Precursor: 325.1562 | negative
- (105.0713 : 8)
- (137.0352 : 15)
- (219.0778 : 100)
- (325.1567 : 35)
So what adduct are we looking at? [M-H]-
What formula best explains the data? C19H22N2O3
Which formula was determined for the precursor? C19H21N2O3-
Which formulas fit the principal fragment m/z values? 219.0778 C11H11N2O3-, 137.0352 C6H5N2O2-, 105.0713 C8H9-
Deduced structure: Cc1cccc(CC2(O)CCN(C(=O)c3cc[nH]c(=O)c3)CC2)c1
Instrument: Bruker timsTOF Pro 2
CE: 20 eV
Collision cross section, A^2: 188.9
